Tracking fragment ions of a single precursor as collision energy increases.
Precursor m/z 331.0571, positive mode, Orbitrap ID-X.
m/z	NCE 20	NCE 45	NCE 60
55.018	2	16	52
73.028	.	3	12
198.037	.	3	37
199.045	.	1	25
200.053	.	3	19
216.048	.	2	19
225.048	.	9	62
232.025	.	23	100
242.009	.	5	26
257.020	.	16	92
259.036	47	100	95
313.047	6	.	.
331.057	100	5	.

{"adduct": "[M+H]+", "fragments": "259.036 C13H11N2S2+, 257.020 C13H9N2S2+, 242.009 C13H8NS2+, 225.048 C13H9N2S+, 73.028 C3H5O2+, 55.018 C3H3O+", "formula": "C16H14N2O2S2", "class": "Organoheterocyclic compounds / Thienopyrimidines", "smiles": "c1cc(-c2csc3ncnc(SCCC(=O)O)c23)ccc1C", "name": "TTP 22"}
